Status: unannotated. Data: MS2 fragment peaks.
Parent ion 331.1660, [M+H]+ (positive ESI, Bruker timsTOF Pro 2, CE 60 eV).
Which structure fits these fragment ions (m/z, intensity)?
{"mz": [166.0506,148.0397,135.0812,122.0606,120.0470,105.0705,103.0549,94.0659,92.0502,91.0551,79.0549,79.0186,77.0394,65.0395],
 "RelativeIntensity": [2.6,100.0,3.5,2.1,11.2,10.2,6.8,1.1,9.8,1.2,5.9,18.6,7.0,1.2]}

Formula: C18H22N2O4
Smiles: c1ccc(OC)c(CCNC(=O)c2c(C)[nH]c(C(=O)OC)c2C)c1
